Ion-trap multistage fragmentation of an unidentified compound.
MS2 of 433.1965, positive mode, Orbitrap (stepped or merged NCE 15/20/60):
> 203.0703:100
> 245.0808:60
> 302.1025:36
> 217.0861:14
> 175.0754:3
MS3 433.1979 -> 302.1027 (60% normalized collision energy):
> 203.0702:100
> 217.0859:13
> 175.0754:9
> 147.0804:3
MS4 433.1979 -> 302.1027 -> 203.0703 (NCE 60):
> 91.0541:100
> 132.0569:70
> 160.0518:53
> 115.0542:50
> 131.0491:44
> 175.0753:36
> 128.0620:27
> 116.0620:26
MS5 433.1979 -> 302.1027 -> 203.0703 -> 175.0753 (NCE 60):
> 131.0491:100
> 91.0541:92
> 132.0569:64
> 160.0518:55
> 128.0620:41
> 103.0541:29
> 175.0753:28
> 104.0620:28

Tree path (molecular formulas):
C22H29N2O7+ -(C6H13NO2)-> C16H16NO5+ -(C4H5NO2)-> C12H11O3+ -(CO)-> C11H11O2+
adduct	[M+H]+
formula	C22H28N2O7
class	Organic acids and derivatives > Carboxylic acids and derivatives
smiles	Cc1c(CCC(=O)NCC(=O)NC(CC(C)C)C(=O)O)c(=O)oc2c(C)c(O)ccc12
name	EiM07-28458
